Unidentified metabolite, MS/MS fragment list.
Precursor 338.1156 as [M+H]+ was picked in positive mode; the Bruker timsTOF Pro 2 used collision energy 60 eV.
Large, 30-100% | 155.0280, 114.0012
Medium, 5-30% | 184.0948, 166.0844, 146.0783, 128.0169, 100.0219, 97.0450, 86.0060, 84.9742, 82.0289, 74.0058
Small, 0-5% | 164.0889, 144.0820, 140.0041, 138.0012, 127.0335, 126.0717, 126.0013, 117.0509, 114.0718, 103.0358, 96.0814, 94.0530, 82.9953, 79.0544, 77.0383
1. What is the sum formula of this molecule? C13H18F3N3O2S
2. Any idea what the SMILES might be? CNc1snc(C)c1C(=O)N1CCC(CO)(C(F)(F)F)CC1
